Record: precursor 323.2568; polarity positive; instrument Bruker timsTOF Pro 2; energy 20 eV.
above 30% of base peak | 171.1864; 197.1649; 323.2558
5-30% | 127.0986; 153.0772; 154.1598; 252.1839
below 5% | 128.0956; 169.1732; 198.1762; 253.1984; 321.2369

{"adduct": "[M+H]+", "formula": "C16H30N6O", "rdbe": "5", "smiles": "CCn1cnnc1CNC(=O)NCC(CC(C)C)N1CCCC1"}
